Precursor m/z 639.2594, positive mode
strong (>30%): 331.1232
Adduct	[2M+Na]+
Formula	C16H18F2N2O2
Instrument	Bruker timsTOF Pro 2
Collision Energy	40 eV
Ccs	253.6
